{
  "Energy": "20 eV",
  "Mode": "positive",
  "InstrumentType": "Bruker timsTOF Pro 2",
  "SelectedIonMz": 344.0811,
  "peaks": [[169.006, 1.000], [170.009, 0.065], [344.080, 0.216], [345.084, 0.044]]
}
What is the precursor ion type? [M+H]+. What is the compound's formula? C17H14ClN3O3. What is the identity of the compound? (4-aminoquinazolin-2-yl)methyl 2-chloro-4-methoxybenzoate. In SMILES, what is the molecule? c1(OC)ccc(C(=O)OCc2nc(N)c3ccccc3n2)c(Cl)c1.
